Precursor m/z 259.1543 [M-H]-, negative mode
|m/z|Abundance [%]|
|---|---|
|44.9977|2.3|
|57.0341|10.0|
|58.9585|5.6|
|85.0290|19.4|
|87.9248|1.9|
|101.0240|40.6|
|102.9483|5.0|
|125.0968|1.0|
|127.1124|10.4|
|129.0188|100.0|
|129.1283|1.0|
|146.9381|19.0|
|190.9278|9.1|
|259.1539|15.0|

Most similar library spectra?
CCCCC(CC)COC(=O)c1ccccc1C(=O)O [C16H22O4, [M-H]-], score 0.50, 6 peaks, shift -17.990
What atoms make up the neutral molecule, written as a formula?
C13H24O5
Formula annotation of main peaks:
129.0188 C5H5O4-; 101.0240 C4H5O3-; 85.0290 C4H5O2-
Contained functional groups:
carboxylic acid, ester, alcohol, long alkyl chain
Structure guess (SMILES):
CCCCCCCCOC(=O)C(O)CCC(=O)O
Instrument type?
Orbitrap ID-X
CE:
merged NCE 15/20/60
